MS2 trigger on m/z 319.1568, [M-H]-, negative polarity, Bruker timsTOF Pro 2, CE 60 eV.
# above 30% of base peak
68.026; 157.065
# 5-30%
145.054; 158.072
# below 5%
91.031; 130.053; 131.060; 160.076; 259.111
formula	C19H20N4O
smiles	CCc1cccc(C)c1NC(=O)c1ccc(-n2cncn2)c(C)c1
